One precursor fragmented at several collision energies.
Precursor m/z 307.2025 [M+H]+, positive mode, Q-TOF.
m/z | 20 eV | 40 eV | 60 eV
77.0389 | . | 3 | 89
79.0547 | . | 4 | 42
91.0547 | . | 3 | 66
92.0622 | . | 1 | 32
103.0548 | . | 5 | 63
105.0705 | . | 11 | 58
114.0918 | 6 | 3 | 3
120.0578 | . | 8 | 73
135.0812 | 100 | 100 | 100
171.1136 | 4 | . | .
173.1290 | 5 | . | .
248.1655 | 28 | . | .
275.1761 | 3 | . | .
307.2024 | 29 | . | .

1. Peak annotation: 248.1655 C15H22NO2+; 135.0812 C9H11O+; 120.0578 C8H8O+; 105.0705 C8H9+; 103.0548 C8H7+; 92.0622 C7H8+; 91.0547 C7H7+; 79.0547 C6H7+
2. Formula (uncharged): C17H26N2O3
3. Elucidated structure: CNC(=O)C1(COC)CCCN1Cc1ccc(C)c(OC)c1
